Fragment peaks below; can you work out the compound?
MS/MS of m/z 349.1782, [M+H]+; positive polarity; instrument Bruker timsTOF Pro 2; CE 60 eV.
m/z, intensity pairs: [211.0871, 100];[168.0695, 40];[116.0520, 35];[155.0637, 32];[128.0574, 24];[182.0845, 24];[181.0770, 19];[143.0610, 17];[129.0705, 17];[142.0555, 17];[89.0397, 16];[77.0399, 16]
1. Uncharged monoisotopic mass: 348.1699
2. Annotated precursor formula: C19H21N6O+
3. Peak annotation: 211.0871 C13H11N2O+; 182.0845 C12H10N2+; 181.0770 C12H9N2+; 168.0695 C11H8N2+; 143.0610 C9H7N2+
4. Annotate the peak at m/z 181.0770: C12H9N2+
5. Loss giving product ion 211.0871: C6H10N4
6. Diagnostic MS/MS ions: 77.0399 = phenyl
7. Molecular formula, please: C19H20N6O
8. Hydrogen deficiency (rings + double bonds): 13
9. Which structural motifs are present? amide, benzene ring, pyrazole
10. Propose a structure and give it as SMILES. Cc1nnc2n1CCN(C(=O)c1cc(C3CC3)nn1-c1ccccc1)C2
11. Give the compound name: 3-cyclopropyl-5-{3-methyl-5H,6H,7H,8H-[1,2,4]triazolo[4,3-a]pyrazine-7-carbonyl}-1-phenyl-1H-pyrazole
